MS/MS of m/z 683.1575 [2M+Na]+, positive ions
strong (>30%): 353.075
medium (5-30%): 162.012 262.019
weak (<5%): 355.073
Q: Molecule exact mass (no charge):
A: 330.0838
Q: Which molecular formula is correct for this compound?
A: C17H15FN2O2S
Q: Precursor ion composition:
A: C34H30F2N4NaO4S2+
Q: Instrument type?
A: Bruker timsTOF Pro 2
Q: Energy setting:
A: stepped 20/40/60 eV
Q: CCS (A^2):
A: 245.5
